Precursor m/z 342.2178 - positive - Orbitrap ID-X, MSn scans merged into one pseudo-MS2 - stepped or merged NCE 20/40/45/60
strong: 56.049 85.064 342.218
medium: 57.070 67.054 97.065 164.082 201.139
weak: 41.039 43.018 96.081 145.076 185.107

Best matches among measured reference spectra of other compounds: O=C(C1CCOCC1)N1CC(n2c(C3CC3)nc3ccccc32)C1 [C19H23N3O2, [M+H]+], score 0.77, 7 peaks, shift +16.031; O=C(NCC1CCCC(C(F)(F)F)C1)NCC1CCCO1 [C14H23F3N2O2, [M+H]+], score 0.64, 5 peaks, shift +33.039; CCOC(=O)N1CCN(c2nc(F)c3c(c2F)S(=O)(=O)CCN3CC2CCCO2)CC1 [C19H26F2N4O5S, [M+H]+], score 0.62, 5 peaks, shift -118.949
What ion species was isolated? [M+H]+
Neutral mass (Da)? 341.2103
Possible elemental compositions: C20H27N3O2 (+0.6 ppm), C13H27N9S (-1.4 ppm), C10H28FN9OS (-4.8 ppm); 15 CHNOPSFCl formulas within 5 ppm
Which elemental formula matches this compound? C20H27N3O2
Fragmentation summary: 201.139 C13H17N2+, 97.065 C6H9O+, 85.064 C5H9O+, 67.054 C5H7+, 57.070 C4H9+, 56.049 C3H6N+, 43.018 C2H3O+, 41.039 C3H5+
Any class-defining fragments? 57.070 = butyl cation
Calc. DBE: 9
Can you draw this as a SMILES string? c1(C(C)(C)C)nc2ccccc2n1C1CN(C(=O)C2CCCCO2)C1
